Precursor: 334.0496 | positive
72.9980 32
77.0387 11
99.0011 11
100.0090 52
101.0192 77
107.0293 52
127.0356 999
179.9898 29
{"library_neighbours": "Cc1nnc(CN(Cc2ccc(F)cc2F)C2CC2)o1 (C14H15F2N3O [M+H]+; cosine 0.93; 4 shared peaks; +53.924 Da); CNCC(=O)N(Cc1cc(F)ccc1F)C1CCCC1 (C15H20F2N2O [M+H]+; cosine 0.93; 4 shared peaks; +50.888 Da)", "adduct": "[M+H]+", "neutral_mass": "333.0417", "candidate_formulas": "C12H13F2N3O2S2 (+1.8 ppm), C17H10F3NOS (-3.6 ppm), C19H8FNO4 (-4.2 ppm), C13H14F2NO3PS (+7.0 ppm), C9H9F2N7O3S (-9.7 ppm); 91 CHNOPSFCl formulas within 10 ppm", "formula": "C12H13F2N3O2S2", "precursor_ion": "C12H14F2N3O2S2+", "smiles": "CCC(Nc1ncc(S(N)(=O)=O)s1)c1cc(F)ccc1F", "name": "2-{[1-(2,5-difluorophenyl)propyl]amino}-1,3-thiazole-5-sulfonamide", "instrument": "Bruker timsTOF Pro 2", "collision_energy": "60 eV", "ccs": "174.2"}
